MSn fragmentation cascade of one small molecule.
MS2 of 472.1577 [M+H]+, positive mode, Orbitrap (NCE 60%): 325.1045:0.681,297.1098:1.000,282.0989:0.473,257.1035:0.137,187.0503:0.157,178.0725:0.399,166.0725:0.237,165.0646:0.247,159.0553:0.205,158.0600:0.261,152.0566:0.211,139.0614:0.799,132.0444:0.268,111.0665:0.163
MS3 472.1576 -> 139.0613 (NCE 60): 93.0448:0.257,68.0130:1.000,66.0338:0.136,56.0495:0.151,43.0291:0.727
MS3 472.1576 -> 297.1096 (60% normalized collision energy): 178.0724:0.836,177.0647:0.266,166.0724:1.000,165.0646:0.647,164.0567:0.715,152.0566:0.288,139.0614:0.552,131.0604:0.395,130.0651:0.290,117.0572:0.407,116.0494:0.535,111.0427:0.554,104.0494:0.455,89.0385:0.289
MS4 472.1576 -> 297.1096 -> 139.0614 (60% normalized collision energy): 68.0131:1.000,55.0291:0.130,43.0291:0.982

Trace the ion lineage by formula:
C20H22N7O7+ -(C15H15N3O6)-> C5H7N4O+
C20H22N7O7+ -(C6H9NO5)-> C14H13N6O2+ -(C9H6N2O)-> C5H7N4O+
FORMULA: C20H21N7O7
SMILES: O=C(O)C(CCC(=O)O)NC(=O)c1ccc(N2CC3CNc4[nH]c(N)nc(=O)c4N3C2=O)cc1
